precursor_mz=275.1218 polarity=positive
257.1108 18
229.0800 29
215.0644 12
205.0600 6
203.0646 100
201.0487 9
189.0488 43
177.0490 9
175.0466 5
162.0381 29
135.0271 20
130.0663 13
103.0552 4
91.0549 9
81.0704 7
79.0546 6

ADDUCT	[M+H]+
CANDIDATE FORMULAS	C9H17F3N2O4 (+1.8 ppm), C15H18N2OS (+2.0 ppm), C11H18N2O6 (-7.2 ppm), C7H15ClN10 (-8.9 ppm), C9H18ClF3N4 (-9.8 ppm); 27 CHNOPSFCl formulas within 10 ppm
FORMULA	C15H18N2OS
FRAGMENTS	257.1108 C15H17N2S+, 229.0800 C13H13N2S+, 215.0644 C12H11N2S+, 203.0646 C11H11N2S+, 201.0487 C11H9N2S+, 189.0488 C10H9N2S+, 177.0490 C9H9N2S+, 162.0381 C9H8NS+
SMILES	OC1CCCN(c2ncc(-c3ccccc3)s2)CC1
INSTRUMENT	Bruker timsTOF Pro 2
COLLISION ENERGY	40 eV
CCS	163.9
